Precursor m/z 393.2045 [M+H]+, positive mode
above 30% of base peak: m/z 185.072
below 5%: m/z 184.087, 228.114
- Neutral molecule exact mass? 392.1961
- Candidate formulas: C21H24N6O2 (+2.9 ppm), C17H32ClF3O4 (+7.9 ppm), C21H26F6 (+8.6 ppm), C21H29FN2O2S (+9.8 ppm); 87 CHNOPSFCl formulas within 10 ppm
- Formula: C21H24N6O2
- Fragment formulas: 228.114 C13H14N3O+, 185.072 C11H9N2O+
- Molecular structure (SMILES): COc1cc(C)nc(N2CCN(C(=O)c3nn(-c4ccccc4)cc3C)CC2)n1
- Instrument: Bruker timsTOF Pro 2
- CE: 40 eV
- Collision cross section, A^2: 188.6
